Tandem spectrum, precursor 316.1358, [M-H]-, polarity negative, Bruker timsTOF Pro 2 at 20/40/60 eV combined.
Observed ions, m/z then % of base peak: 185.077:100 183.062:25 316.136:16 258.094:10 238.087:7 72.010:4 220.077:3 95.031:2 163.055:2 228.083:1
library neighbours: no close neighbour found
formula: C18H20FNO3
rdbe: 9
smiles: CC(C)(O)C(O)C(=O)NC(c1ccccc1)c1ccc(F)cc1
name: N-[(4-fluorophenyl)(phenyl)methyl]-2,3-dihydroxy-3-methylbutanamide
